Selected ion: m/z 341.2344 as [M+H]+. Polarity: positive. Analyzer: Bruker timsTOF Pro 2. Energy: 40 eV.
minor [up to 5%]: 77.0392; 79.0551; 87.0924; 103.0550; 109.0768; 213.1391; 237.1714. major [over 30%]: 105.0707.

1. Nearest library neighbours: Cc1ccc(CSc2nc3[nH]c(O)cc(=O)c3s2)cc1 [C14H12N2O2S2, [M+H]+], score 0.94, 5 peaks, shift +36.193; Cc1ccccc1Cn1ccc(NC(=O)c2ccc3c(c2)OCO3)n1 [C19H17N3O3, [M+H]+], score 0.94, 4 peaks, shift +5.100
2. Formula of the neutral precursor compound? C20H28N4O
3. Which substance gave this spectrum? 1-[(3R)-3-aminopyrrolidin-1-yl]-3-{3,5-dimethyl-1-[(4-methylphenyl)methyl]-1H-pyrazol-4-yl}propan-1-one
4. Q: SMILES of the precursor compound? Cc1ccc(Cn2nc(C)c(CCC(=O)N3CCC(N)C3)c2C)cc1
